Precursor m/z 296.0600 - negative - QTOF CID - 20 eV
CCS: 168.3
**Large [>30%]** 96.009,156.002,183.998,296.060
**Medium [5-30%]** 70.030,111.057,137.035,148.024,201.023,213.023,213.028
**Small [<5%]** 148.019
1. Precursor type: [M-H]-
2. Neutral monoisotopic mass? 297.0680
3. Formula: C13H13ClFN3O2
4. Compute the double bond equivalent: 8
5. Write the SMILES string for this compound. O=C(NCc1ccc(F)c(Cl)c1)NCc1cc(C)no1
